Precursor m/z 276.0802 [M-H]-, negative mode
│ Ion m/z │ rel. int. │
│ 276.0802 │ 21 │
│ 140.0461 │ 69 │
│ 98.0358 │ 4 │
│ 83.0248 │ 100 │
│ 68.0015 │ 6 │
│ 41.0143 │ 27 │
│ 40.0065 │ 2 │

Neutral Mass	277.0885
Formula	C13H15N3O2S
Smiles	C1(NC(C)=O)=NN(C(C)=O)C(C)(c2ccccc2)S1
Instrument	Orbitrap ID-X, MSn scans merged into one pseudo-MS2
Collision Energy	merged NCE 15/20/40/60
